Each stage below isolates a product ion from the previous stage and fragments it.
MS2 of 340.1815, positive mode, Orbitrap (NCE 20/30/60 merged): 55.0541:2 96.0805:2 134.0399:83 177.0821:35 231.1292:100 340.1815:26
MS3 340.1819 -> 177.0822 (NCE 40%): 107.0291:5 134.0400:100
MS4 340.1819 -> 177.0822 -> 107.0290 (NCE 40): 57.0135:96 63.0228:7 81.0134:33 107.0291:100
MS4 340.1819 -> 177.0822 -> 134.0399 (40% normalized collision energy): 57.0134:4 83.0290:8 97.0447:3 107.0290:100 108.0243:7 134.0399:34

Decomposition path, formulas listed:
C20H23FN3O+ -(C10H13NO)-> C10H10FN2+ -(C3H6N2)-> C7H4F+
C20H23FN3O+ -(C10H13NO)-> C10H10FN2+ -(C2H5N)-> C8H5FN+
Q: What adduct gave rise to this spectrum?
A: [M+H]+
Q: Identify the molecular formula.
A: C20H22FN3O
Q: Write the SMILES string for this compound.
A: c1(C#N)ccc(CN2CCCC(COc3ccnc(C)c3)C2)c(F)c1
